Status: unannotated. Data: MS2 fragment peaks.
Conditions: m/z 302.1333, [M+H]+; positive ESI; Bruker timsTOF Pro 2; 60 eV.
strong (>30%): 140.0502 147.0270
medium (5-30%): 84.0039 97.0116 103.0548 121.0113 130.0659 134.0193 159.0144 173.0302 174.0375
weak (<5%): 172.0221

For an [M+H]+ ion, the uncharged species has mass 302.1333 - 1.0073 = 301.1260 Da.
Formula: C16H19N3OS, +3.8 ppm, RDBE 9 (one of 31 candidates at 10 ppm).
Formulas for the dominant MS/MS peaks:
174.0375 C10H8NS+, loss of C6H12N2O
173.0302 C10H7NS+, loss of C6H13N2O
172.0221 C10H6NS+, loss of C6H14N2O
159.0144 C9H5NS+, loss of C7H15N2O
84.0039 C4H4S+, loss of C12H16N3O
Fragments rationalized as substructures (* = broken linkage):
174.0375 *c1ccc(-c2ccsc2)nc1C
173.0302 *c1ccc(-c2ccsc2)nc1C
172.0221 *c1ccc(-c2ccsc2)nc1C
159.0144 *c1ccc(-c2ccsc2)nc1*
Spectrum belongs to 1-methyl-4-[2-methyl-6-(thiophen-3-yl)pyridine-3-carbonyl]piperazine (C16H19N3OS); structure given as c1cc(-c2ccsc2)nc(C)c1C(=O)N1CCN(C)CC1.
